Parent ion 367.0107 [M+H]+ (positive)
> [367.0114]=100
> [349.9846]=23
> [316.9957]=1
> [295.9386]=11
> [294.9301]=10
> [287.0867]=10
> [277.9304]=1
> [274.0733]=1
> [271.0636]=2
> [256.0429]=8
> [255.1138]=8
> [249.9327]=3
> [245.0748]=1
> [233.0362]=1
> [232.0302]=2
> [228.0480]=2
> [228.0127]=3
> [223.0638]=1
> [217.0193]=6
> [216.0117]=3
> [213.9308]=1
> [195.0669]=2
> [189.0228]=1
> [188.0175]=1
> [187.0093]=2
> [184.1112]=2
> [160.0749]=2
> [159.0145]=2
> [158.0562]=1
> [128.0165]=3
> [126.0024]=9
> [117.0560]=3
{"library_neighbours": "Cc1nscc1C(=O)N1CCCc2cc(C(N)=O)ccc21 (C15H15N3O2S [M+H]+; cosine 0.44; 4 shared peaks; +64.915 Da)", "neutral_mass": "366.0038", "formula": "C15H15BrN2O2S", "fragments": "349.9846 C15H13BrNO2S+; 295.9386 C11H7BrNO2S+; 287.0867 C15H15N2O2S+", "neutral_losses": "H3N (ammonia) to 349.9846, BrH (hydrogen bromide) to 287.0867", "smiles": "Cc1nscc1C(=O)N1CC(C)(C)Oc2cc(Br)ccc21", "instrument": "Bruker timsTOF Pro 2", "collision_energy": "20/40/60 eV combined", "ccs": "176.7"}
